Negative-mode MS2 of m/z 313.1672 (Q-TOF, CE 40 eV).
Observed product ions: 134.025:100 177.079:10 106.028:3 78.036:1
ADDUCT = [M-H]-
FORMULA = C17H22N4O2
FRAGMENTS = 134.025 C7H4NO2-, 106.028 C6H4NO-
GROUPS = amide, benzene ring
SMILES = CC(C)C(=O)Nc1ccc(OCc2nnc(C3CC3)n2C)cc1
